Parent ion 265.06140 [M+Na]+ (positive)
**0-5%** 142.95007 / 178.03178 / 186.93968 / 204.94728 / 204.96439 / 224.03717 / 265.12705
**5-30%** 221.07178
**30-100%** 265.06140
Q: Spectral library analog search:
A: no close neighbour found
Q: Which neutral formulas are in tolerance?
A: C13H10F4 (+1.3 ppm), C10H14N2O3S (-1.4 ppm), C12H15ClO3 (+5.0 ppm); 12 CHNOPSFCl formulas within 5 ppm
Q: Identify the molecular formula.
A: C10H14N2O3S
Q: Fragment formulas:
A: 221.07178 C9H14N2NaOS+
Q: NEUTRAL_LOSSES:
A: CO2 (carbon dioxide) to 221.07178
Q: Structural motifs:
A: carboxylic acid, amide, thiazole
Q: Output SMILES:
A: CC(C)(C)C(=O)Nc1nc(CC(=O)O)cs1
Q: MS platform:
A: Orbitrap ID-X
Q: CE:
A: NCE 20%
